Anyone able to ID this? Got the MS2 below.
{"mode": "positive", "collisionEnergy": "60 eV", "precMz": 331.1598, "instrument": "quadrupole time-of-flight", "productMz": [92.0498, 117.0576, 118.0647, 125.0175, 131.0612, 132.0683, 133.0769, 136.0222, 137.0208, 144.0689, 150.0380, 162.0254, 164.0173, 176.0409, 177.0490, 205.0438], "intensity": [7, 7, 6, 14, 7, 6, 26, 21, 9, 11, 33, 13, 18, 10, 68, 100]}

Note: [M+H]+ assumed; M = 331.1598 - 1.0073 = 330.1525 Da.
Mass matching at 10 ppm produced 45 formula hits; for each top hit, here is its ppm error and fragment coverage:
C17H22N4OS +3.3 ppm, 96%
C16H24ClFN2O2 +4.5 ppm, 71%
C15H24FN2O3P +5.0 ppm, 72%
Chosen: C17H22N4OS. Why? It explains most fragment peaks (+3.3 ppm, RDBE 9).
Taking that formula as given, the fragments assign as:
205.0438 C10H9N2OS+, loss of C7H14N2
177.0490 C9H9N2S+, loss of C8H14N2O
176.0409 C9H8N2S+, loss of C8H15N2O
162.0254 C8H6N2S+, loss of C9H17N2O
144.0689 C9H8N2+, loss of C8H15N2OS
133.0769 C8H9N2+, loss of C9H14N2OS
131.0612 C8H7N2+, loss of C9H16N2OS
117.0576 C8H7N+, loss of C9H16N3OS
92.0498 C6H6N+, loss of C11H17N3OS
Parts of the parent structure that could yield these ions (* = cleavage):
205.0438 *C(=O)c1cc(C)n(-c2nccs2)c1C
177.0490 *c1cc(C)n(-c2nccs2)c1C
176.0409 *c1cc(C)n(-c2nccs2)c1C
92.0498 *c1cc(C)n(*)c1C
It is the C17H22N4OS compound drawn as Cc1cc(C(=O)NC2CC23CCNCC3)c(C)n1-c1nccs1.
